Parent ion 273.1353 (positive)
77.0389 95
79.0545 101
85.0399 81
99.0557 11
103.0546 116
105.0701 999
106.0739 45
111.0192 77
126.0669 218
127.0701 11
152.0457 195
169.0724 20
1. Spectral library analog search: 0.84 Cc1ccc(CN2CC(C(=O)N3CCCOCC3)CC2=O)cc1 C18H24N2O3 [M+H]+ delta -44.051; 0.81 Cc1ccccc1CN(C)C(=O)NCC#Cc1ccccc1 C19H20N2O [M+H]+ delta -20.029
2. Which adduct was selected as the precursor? [M+H]+
3. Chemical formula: C14H16N4O2
4. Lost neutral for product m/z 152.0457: C8H11N
5. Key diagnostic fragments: 77.0389 = phenyl
6. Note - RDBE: 9
7. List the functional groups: methoxy; urea; benzene ring; pyrimidine
8. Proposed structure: COc1cc(NC(=O)NC(C)c2ccccc2)ncn1
9. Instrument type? Bruker timsTOF Pro 2
10. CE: 40 eV
11. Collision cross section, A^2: 161.5
